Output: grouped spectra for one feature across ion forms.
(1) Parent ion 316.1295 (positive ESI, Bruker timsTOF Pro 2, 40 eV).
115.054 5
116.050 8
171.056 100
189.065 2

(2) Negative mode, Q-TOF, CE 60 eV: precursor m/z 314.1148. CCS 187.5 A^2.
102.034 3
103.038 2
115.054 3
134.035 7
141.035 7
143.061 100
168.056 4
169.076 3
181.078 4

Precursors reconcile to 315.1222 from 316.1295 as [M+H]+; 315.1221 from 314.1148 as [M-H]-.
Formula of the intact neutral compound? C16H17N3O4. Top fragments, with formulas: from the [M-H]- precursor, 168.056 C10H6N3-, 143.061 C9H7N2-, 134.035 C6H4N3O-. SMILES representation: O=C(O)CC1CN(C(=O)c2cc(-c3ccccc3)[nH]n2)CCO1. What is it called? 2-[4-(5-phenyl-1H-pyrazole-3-carbonyl)morpholin-2-yl]acetic acid.
